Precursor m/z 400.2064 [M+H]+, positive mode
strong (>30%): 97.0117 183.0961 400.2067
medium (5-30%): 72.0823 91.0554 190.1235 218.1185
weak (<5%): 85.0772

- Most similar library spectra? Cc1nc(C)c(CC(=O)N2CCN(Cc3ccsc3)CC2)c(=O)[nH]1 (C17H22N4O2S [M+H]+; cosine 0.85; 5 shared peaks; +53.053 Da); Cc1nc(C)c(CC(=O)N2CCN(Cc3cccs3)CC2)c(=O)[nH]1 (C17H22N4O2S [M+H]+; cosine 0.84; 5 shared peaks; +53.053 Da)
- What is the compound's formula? C22H29N3O2S
- Diagnostic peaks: 91.0554 = benzyl/tropylium; 72.0823 = valine immonium
- Deduced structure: C(NC(=O)Cc1ccccc1)(C(=O)N1CCN(Cc2cccs2)CC1)C(C)C
- Instrument: Bruker timsTOF Pro 2
- CE: stepped 20/40/60 eV
- CCS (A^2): 193.4
